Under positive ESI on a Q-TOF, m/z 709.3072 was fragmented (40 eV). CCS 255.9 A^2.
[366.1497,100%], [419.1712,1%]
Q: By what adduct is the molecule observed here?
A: [2M+Na]+
Q: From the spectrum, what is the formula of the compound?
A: C20H22FNO3
